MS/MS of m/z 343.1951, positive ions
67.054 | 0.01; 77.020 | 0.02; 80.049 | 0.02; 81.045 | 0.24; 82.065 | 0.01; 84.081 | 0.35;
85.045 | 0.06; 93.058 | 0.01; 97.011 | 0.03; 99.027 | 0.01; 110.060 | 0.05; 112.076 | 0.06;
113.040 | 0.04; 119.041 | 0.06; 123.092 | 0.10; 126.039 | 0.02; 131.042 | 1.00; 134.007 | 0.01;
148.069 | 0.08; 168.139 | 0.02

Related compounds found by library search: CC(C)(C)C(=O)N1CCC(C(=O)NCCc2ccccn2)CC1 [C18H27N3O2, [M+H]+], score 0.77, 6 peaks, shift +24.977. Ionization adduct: [M+H]+. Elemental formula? C16H24F2N4O2. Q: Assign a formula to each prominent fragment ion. 148.069 C5H8F2N3+; 131.042 C5H5F2N2+; 123.092 C7H11N2+; 84.081 C5H10N+; 81.045 C4H5N2+. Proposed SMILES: CC(C)(C)C(=O)N1CCCC(C(=O)NCc2nccn2C(F)F)C1. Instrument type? Bruker timsTOF Pro 2. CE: 60 eV. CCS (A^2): 173.3.
